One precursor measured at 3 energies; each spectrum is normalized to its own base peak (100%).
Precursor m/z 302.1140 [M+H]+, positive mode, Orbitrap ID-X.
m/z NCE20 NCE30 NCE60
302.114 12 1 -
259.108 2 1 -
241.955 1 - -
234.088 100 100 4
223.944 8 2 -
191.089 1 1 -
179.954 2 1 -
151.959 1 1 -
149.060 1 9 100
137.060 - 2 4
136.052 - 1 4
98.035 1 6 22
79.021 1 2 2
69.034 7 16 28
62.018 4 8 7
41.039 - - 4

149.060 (C9H9O2+) becomes the base peak at high energy, while 234.088 (C11H12N3O3+) holds that role at low energy.
FRAGMENTS: 234.088 C11H12N3O3+; 149.060 C9H9O2+; 98.035 C3H4N3O+; 69.034 C4H5O+
FORMULA: C15H15N3O4
SMILES: O=C(Nc1nnc(Cc2ccc3c(c2)OCCO3)o1)C1CC1
